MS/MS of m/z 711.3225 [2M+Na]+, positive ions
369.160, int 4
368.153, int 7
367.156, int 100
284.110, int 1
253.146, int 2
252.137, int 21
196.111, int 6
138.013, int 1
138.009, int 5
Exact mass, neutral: 344.1671
Elemental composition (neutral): C18H24N4OS
Assigned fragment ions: 367.156 C18H24N4NaOS+, 252.137 C15H19NNaO+, 138.009 C3H5N3NaS+
Putative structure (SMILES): CC(Sc1nncn1C)C(=O)N1CCCCC1Cc1ccccc1
Annotated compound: 1-(2-benzylpiperidin-1-yl)-2-[(4-methyl-4H-1,2,4-triazol-3-yl)sulfanyl]propan-1-one
MS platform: Bruker timsTOF Pro 2
Collision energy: 60 eV
Collision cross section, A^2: 258.0
